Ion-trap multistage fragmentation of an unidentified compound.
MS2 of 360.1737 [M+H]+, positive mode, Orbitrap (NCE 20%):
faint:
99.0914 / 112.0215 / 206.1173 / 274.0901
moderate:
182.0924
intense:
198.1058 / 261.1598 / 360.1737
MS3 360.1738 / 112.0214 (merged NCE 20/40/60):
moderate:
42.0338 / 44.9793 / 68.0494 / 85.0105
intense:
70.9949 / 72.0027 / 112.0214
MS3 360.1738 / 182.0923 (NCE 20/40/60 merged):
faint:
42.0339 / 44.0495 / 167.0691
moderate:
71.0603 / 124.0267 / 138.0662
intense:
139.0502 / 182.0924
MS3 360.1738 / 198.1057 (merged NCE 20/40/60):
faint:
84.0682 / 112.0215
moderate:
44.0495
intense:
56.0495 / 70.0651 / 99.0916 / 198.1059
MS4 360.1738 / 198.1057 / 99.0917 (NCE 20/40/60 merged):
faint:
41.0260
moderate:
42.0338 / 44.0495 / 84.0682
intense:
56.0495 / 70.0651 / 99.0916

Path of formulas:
C19H26N3O2S+, minus C14H20N2O2 gives C5H6NS+
C19H26N3O2S+, minus C10H10O2 gives C9H16N3S+, minus C4H5NS gives C5H11N2+
What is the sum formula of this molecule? C19H25N3O2S. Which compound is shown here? 2-(4-ethoxyphenyl)-1-(4-((4-methylthiazol-2-yl)methyl)piperazin-1-yl)ethanone. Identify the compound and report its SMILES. CCOc1ccc(CC(=O)N2CCN(Cc3nc(C)cs3)CC2)cc1.
